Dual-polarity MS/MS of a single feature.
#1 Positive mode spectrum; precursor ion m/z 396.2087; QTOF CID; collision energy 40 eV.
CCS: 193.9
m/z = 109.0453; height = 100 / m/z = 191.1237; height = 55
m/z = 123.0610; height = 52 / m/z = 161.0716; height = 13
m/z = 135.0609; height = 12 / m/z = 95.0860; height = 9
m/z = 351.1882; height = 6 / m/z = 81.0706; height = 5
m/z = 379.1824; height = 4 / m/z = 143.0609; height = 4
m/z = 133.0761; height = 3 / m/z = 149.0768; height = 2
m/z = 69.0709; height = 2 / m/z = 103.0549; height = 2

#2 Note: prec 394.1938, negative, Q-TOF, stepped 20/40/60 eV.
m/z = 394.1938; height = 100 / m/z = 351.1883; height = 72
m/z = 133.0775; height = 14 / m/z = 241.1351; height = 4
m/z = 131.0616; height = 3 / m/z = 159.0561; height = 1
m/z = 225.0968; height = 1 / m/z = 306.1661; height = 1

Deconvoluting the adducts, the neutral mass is 395.2014 from 396.2087 as [M+H]+, 395.2011 from 394.1938 as [M-H]-.
- Elemental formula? C23H26FN3O2
- Peak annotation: from the [M+H]+ precursor, 191.1237 C13H16F+, 135.0609 C9H8F+, 123.0610 C8H8F+, 109.0453 C7H6F+, 95.0860 C7H11+
- Structure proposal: NC(=O)N1CCc2ccc(NC(=O)C3(Cc4cccc(F)c4)CCCCC3)cc21
